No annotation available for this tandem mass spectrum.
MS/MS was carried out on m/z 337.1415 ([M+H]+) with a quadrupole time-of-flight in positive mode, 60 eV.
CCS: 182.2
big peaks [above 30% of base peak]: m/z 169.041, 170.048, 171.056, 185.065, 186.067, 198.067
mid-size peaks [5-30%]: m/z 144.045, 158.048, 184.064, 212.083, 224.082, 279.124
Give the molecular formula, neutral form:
C17H16N6O2
Predicted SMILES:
O=c1nc(C2CCN(c3ncnc4c3oc3ccccc34)CC2)[nH][nH]1
